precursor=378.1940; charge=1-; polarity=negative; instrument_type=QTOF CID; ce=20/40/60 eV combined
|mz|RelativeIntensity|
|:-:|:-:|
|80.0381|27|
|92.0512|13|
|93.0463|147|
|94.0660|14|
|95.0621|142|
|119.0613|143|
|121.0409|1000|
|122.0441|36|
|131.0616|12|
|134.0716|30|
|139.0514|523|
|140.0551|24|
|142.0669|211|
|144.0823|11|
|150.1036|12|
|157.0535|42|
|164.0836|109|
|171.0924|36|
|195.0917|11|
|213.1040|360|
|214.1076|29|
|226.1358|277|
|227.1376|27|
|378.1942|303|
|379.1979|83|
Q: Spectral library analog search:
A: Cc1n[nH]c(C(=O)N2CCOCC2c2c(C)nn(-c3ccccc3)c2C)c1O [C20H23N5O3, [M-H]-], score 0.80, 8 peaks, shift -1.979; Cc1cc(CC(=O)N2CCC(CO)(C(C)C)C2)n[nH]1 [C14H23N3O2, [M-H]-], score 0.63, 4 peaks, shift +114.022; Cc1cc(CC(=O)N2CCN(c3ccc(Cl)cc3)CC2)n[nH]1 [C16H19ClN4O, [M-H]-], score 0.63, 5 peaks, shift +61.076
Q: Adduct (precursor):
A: [M-H]-
Q: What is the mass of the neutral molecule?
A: 379.2008
Q: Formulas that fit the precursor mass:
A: C21H25N5O2 (+1.2 ppm), C13H30ClN9S (-5.4 ppm), C12H28F3N5O5 (-7.9 ppm); 43 CHNOPSFCl formulas within 10 ppm
Q: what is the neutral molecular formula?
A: C21H25N5O2
Q: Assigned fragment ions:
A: 226.1358 C14H16N3-, 213.1040 C13H13N2O-, 142.0669 C10H8N-, 121.0409 C6H5N2O-, 93.0463 C5H5N2-
Q: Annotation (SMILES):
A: Cc1nn(-c2ccccc2)c(C)c1C1COCCN1C(=O)CCc1ncc[nH]1
